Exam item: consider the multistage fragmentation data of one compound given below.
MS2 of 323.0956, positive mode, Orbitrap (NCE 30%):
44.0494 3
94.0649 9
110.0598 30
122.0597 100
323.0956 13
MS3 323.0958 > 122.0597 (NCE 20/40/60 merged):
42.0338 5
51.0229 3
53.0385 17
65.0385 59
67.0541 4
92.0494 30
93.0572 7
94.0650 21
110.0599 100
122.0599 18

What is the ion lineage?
C16H17ClFN2O2+ -(C9H9ClFNO)-> C7H8NO+
1. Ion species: [M+H]+
2. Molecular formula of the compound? C16H16ClFN2O2
3. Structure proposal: COc1ncccc1CN(C)C(=O)Cc1c(F)cccc1Cl
4. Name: 2-(2-CHLORO-6-FLUOROPHENYL)-N-[(2-METHOXYPYRIDIN-3-YL)METHYL]-N-METHYLACETAMIDE
